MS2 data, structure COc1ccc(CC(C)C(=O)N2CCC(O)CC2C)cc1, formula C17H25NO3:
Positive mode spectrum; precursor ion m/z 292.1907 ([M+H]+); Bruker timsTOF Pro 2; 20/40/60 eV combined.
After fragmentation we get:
<pre>
77.0387  0.074 <C6H5+>
78.0464  0.049 <C6H6+>
91.0547  0.085 <C7H7+>
98.0970  0.123 <C6H12N+>
116.1076  0.238 <C6H14NO+>
121.0654  1.000 <C8H9O+>
149.0967  0.098 <C10H13O+>
292.1916  0.372 <C17H26NO3+>
</pre>
Ion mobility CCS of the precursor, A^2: 168.1
